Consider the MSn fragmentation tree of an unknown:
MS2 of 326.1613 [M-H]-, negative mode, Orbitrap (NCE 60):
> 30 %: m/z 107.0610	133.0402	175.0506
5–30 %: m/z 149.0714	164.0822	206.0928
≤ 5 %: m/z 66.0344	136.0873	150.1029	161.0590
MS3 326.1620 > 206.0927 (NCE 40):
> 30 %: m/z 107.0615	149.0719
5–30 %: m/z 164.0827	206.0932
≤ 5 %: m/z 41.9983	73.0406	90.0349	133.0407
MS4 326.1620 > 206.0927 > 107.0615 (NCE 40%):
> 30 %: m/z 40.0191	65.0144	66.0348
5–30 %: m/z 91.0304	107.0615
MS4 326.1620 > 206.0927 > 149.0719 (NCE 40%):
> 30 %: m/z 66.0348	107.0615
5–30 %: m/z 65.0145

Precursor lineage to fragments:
C17H20N5O2- -(C7H8N2)-> C10H12N3O2- -(C4H5NO2)-> C6H7N2-
C17H20N5O2- -(C7H8N2)-> C10H12N3O2- -(C2H3NO)-> C8H9N2O-
Formula	C17H21N5O2
Smiles	CC(=O)Nc1cccc(NC(=O)CN2Cc3cn[nH]c3C(C)C2)c1
